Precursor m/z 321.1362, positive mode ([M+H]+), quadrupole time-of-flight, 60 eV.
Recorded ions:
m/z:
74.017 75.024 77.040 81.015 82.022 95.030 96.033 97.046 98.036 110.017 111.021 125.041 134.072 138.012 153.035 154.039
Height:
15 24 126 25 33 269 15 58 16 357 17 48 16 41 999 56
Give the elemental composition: C15H17FN4O3
Any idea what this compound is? 2-fluoro-4-methoxy-N-{[(2R,5S)-5-(1H-1,2,4-triazol-5-yl)oxolan-2-yl]methyl}benzamide
Structure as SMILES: COc1ccc(C(=O)NCC2CCC(c3ncn[nH]3)O2)c(F)c1
